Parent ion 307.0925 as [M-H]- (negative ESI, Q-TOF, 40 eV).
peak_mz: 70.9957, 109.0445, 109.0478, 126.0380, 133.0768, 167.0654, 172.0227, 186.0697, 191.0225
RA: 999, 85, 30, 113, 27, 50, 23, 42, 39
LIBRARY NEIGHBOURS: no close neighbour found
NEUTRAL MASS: 308.0995
FORMULA: C15H17FN2O2S
PRECURSOR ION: C15H16FN2O2S-
GROUPS: carboxylic acid; tertiary amine; benzene ring; thiazole; aryl fluoride
SMILES: CCc1nc(CN(C)Cc2ccc(F)cc2C(=O)O)cs1
NAME: 2-({[(2-ethyl-1,3-thiazol-4-yl)methyl](methyl)amino}methyl)-5-fluorobenzoic acid
